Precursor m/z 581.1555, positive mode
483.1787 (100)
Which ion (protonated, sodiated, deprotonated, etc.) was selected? [M+H]+
Candidate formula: C23H26FN6O9P
State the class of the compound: Aniline and substituted anilines
Deduced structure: COc1cc(Nc2ncc(F)c(Nc3ccc4c(n3)N(COP(=O)(O)O)C(=O)C(C)(C)O4)n2)cc(OC)c1OC
Proposed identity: Fostamatinib
Instrument: Orbitrap ID-X
CE: NCE 15%
